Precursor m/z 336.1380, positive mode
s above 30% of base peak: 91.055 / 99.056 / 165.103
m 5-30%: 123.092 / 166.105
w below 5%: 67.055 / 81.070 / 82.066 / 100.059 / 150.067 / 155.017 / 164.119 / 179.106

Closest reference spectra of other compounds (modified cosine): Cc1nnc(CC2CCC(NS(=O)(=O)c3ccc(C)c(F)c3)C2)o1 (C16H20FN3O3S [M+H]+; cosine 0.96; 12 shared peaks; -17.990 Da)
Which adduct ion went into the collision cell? [M+H]+
Provide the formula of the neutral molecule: C16H21N3O3S
Notes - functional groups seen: sulfonamide, benzene ring
Canonical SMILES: n1nc(CC2CCC(NS(=O)(=O)c3ccccc3C)C2)oc1C
Instrument: Bruker timsTOF Pro 2
CE: 40 eV
CCS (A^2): 173.2
